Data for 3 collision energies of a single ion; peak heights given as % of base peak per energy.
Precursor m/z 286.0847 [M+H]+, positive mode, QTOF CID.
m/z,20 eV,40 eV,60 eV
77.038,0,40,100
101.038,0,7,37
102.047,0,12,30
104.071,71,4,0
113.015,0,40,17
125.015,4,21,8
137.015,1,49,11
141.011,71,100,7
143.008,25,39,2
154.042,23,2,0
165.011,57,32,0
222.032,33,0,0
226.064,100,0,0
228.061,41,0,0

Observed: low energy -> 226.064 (C11H13ClNO2+) base peak; high energy -> 77.038 (C6H5+) base peak.
1. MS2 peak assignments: 226.064 C11H13ClNO2+; 222.032 C11H9ClNO2+; 165.011 C9H6ClO+; 154.042 C8H9ClN+; 137.015 C8H6Cl+; 125.015 C7H6Cl+; 113.015 C6H6Cl+; 104.071 C4H10NO2+
2. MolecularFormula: C13H16ClNO4
3. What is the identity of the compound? 3-(2-chlorophenyl)-3-(2-ethoxyacetamido)propanoic acid
4. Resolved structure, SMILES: CCOCC(=O)NC(CC(=O)O)c1ccccc1Cl
